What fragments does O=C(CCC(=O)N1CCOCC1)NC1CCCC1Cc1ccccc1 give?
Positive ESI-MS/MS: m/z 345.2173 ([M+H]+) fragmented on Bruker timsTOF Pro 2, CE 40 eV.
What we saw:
Minor (below 5%) at m/z 159.117.
Intermediate (5-30%) at m/z 72.044, 81.070, 114.055, 142.087.
Dominant (above 30% of base peak) at m/z 91.054, 100.040, 170.082.
CCS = 184.7
